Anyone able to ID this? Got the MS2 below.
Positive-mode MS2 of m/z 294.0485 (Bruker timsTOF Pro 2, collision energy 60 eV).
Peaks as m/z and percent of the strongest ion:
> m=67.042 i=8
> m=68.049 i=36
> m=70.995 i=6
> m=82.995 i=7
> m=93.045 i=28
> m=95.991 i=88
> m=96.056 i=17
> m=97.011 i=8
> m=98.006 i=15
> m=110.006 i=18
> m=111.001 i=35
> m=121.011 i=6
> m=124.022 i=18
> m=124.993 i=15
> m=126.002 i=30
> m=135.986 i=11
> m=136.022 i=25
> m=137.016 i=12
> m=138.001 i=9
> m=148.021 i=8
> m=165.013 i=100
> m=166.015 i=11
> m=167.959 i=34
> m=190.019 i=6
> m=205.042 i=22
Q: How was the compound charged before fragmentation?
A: [M+H]+
Q: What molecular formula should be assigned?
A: C11H11N5OS2
Q: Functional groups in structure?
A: thioether; thiophene; pyrimidine
Q: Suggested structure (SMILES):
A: Cn1c(SCCc2c[nH]nn2)nc2ccsc2c1=O
